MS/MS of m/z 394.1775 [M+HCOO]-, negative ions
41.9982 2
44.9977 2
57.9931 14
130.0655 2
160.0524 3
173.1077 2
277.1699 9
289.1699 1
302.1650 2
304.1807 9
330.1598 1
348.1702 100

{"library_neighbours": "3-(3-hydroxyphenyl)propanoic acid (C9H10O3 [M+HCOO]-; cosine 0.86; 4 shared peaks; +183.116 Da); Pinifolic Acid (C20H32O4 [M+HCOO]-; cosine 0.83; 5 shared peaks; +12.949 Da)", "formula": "C21H23N3O2", "neutral_losses": "CH2O2 (formic acid from the adduct) to 348.1702", "class": "Indoles and derivatives / Tryptamines and derivatives", "smiles": "Cc1[nH]c2ccccc2c1CCNCc1ccc(C=CC(=O)NO)cc1", "name": "Panobinostat", "instrument": "Orbitrap ID-X, MSn scans merged into one pseudo-MS2", "collision_energy": "merged NCE 15/20/40/60"}
